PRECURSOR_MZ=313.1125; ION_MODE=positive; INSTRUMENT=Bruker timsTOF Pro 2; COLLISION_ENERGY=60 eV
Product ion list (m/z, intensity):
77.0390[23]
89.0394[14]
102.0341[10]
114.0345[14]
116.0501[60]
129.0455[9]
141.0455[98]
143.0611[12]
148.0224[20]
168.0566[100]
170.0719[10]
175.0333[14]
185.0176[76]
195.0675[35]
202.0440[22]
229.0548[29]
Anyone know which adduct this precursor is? [M+H]+
How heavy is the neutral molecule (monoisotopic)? 312.1045
Determine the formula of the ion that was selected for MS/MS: C16H17N4OS+
Note: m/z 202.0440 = C10H8N3S+
Which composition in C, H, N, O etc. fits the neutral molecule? C16H16N4OS
Ring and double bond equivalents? 11
Which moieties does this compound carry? thioether, benzene ring, pyrazole, pyrimidine
Which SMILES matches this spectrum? c1ccc(-n2ncc3c(SCC4CCCO4)ncnc32)cc1
